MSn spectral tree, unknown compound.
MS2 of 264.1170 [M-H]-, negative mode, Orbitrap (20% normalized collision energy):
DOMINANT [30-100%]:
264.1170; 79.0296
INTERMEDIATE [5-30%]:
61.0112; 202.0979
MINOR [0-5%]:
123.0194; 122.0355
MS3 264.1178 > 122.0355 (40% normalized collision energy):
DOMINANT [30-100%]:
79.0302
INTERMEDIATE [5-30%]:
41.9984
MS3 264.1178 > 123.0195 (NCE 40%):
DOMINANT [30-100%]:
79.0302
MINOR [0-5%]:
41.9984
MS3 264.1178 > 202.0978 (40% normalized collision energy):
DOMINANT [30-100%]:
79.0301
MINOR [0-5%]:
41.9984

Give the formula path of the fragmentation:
C13H18N3OS- -(C8H14S)-> C5H4N3O-
C13H18N3OS- -(C2H6S)-> C11H12N3O-
Question: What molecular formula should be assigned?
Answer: C13H19N3OS
Question: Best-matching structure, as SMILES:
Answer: CCSC1CCCC(NC(=O)c2cncnc2)C1
